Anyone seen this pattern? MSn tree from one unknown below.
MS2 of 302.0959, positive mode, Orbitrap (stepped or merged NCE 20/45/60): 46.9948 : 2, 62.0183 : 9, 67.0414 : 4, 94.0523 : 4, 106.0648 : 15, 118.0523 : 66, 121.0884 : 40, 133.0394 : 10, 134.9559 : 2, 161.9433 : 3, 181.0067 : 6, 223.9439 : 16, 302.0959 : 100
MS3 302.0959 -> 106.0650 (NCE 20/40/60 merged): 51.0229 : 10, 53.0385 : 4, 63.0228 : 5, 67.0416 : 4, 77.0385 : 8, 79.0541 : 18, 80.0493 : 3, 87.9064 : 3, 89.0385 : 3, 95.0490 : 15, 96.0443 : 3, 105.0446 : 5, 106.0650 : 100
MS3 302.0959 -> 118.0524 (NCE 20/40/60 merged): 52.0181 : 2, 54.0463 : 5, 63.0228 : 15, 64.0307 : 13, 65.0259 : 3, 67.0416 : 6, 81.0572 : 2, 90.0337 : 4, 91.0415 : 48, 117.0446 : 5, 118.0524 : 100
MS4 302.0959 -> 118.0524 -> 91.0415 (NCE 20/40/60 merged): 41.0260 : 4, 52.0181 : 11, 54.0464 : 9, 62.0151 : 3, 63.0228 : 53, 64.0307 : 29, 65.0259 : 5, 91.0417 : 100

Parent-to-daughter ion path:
C15H16N3O2S+ -(C8H8N2O2S)-> C7H8N+
C15H16N3O2S+ -(C8H10NO2S)-> C7H6N2+ -(CHN)-> C6H5N+
{"adduct": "[M+H]+", "formula": "C15H15N3O2S", "smiles": "CCc1cccc(NS(=O)(=O)c2c[nH]c3ncccc23)c1"}
